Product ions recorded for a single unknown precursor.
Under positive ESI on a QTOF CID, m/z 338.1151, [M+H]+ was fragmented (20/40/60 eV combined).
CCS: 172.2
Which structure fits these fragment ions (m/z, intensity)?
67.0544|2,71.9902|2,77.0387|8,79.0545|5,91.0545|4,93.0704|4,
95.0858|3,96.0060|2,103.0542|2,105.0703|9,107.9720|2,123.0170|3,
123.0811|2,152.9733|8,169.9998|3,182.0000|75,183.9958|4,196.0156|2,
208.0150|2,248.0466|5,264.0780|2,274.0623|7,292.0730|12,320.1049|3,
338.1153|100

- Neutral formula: C13H18F3N3O2S
- Give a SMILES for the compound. CCOC1CC(O)C12CCN(c1nnc(C(F)(F)F)s1)CC2
